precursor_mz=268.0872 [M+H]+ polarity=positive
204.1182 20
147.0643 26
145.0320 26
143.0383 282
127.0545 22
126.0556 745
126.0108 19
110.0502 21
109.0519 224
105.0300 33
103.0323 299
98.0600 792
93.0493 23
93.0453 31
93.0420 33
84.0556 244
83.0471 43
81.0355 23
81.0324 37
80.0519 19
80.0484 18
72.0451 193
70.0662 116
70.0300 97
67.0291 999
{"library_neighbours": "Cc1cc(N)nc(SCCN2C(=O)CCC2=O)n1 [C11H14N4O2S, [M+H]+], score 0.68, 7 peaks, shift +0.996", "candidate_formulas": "C9H18ClN3O2S (-3.4 ppm), C10H13N5O2S (+3.5 ppm), C9H17NO6S (+8.5 ppm); 23 CHNOPSFCl formulas within 10 ppm", "formula": "C10H13N5O2S", "smiles": "Nc1cc(N)nc(SCCN2C(=O)CCC2=O)n1", "instrument": "Bruker timsTOF Pro 2", "collision_energy": "60 eV", "ccs": "155.4"}
